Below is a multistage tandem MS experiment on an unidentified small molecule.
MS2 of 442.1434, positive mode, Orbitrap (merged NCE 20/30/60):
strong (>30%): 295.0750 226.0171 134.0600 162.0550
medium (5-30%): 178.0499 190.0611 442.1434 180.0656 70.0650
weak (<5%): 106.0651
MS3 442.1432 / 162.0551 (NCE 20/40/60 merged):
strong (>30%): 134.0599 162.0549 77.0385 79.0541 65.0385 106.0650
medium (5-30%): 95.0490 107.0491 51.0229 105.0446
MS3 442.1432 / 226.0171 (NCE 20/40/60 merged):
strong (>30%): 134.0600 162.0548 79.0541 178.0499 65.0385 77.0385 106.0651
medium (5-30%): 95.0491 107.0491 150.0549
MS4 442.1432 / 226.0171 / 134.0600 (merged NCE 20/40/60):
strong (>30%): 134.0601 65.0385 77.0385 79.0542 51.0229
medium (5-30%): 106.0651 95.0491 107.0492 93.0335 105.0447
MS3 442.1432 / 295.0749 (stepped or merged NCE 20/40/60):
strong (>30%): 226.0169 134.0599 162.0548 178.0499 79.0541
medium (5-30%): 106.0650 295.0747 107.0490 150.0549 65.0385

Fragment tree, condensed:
C22H24N3O5S+, minus C13H16N2O3S gives C9H8NO2+
C22H24N3O5S+, minus C13H16N2O gives C9H8NO4S+, minus CO3S gives C8H8NO+
C22H24N3O5S+, minus C9H9NO gives C13H15N2O4S+
Question: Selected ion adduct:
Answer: [M+H]+
Question: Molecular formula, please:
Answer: C22H23N3O5S
Question: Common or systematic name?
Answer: 7-{[2-(2,3-DIHYDRO-1H-INDOLE-1-CARBONYL)PYRROLIDIN-1-YL]SULFONYL}-6-METHYL-3,4-DIHYDRO-2H-1,4-BENZOXAZIN-3-ONE
Question: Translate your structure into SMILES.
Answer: Cc1cc2c(cc1S(=O)(=O)N1CCCC1C(=O)N1CCc3ccccc31)OCC(=O)N2
